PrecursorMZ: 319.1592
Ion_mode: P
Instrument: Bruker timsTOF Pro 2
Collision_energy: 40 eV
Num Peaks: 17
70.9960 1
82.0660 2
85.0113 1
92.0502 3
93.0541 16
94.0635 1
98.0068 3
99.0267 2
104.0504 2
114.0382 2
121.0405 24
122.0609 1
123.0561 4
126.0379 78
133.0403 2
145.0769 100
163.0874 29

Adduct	[M+H]+
Formula	C16H22N4OS
Groups	amide, aniline nitrogen, pyridine, thiazole
Smiles	CCc1ncc(CN(C)C(=O)c2cccnc2NC(C)C)s1
